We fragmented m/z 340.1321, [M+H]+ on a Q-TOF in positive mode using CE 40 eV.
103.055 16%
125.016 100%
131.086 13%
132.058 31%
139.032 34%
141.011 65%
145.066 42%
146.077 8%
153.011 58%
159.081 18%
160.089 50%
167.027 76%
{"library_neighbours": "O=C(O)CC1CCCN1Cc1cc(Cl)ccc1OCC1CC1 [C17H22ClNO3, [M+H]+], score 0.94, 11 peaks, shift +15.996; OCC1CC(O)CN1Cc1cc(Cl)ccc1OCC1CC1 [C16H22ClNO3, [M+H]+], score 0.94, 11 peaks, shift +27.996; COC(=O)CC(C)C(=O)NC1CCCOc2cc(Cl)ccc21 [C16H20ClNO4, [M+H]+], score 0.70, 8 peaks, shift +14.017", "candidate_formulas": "C17H22ClNO4 (+3.2 ppm), C14H19FN5O2P (-3.6 ppm), C12H22FN3O5S (-4.7 ppm), C8H18F5N7S (-4.8 ppm), C13H24ClFN3O2P (-9.0 ppm); 60 CHNOPSFCl formulas within 10 ppm", "formula": "C17H22ClNO4", "diagnostic_ions": "125.016 = chlorobenzyl", "rdbe": "7", "smiles": "O=C(O)C1(O)CCN(Cc2cc(Cl)ccc2OCC2CC2)CC1", "name": "1-{[5-chloro-2-(cyclopropylmethoxy)phenyl]methyl}-4-hydroxypiperidine-4-carboxylic acid"}
